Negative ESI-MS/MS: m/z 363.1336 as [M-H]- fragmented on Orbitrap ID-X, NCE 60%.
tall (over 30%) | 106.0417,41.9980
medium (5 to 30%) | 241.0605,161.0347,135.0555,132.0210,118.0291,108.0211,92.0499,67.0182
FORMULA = C21H20N2O4
GROUPS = amide, methoxy, benzene ring, furan
SMILES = COc1ccc(CC(=O)Nc2cccc(C(=O)NCc3ccco3)c2)cc1
NAME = N-(2-furylmethyl)-3-{[(4-methoxyphenyl)acetyl]amino}benzamide
